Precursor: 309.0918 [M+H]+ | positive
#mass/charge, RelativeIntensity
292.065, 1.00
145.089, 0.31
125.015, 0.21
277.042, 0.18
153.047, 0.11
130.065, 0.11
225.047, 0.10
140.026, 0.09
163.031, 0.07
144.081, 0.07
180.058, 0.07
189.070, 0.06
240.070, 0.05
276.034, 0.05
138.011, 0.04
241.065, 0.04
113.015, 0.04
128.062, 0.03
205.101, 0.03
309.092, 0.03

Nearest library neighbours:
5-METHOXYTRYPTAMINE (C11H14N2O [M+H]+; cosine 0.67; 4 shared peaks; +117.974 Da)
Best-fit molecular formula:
C16H18Cl2N2
Major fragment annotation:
292.065 C16H16Cl2N+, 277.042 C15H13Cl2N+, 145.089 C10H11N+, 140.026 C7H7ClN+, 125.015 C7H6Cl+
Which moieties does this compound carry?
primary amine; benzene ring; aryl chloride
Annotated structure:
CC(N)(c1ccc(Cl)cc1)C(C)(N)c1ccc(Cl)cc1
Instrument:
Orbitrap ID-X, MSn scans merged into one pseudo-MS2
Energy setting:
NCE 15/20/40/60 merged
